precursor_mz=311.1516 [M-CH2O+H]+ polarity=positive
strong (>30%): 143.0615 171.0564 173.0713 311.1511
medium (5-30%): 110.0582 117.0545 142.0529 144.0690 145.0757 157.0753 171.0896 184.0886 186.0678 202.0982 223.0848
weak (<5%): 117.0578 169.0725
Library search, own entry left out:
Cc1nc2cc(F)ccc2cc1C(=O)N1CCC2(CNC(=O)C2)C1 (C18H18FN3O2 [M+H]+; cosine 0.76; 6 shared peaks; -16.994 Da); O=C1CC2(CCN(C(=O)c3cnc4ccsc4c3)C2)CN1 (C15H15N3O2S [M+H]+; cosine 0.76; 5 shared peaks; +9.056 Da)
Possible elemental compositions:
C18H20N4O3 (+4.0 ppm), C13H26FN2O5P (-4.3 ppm), C13H18F2N8O (-6.7 ppm), C15H26F2O4S (+8.5 ppm), C15H22ClFN6 (-8.7 ppm); 47 CHNOPSFCl formulas within 10 ppm
Molecular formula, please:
C18H20N4O3
Structural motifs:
amide, benzene ring, imidazole
Propose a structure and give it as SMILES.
CCc1nocc1CN(C)C(=O)c1ccc2[nH]c(=O)n(C3CC3)c2c1
Instrument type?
Bruker timsTOF Pro 2
CE:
stepped 20/40/60 eV
Collision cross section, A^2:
171.2
